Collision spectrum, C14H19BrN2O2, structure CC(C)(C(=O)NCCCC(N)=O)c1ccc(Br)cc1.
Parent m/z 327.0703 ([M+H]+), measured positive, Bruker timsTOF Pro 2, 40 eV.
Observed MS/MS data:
(85.076, 6)
(86.060, 52)
(117.071, 20)
(118.078, 55)
(156.965, 2)
(168.965, 51)
(196.997, 100)
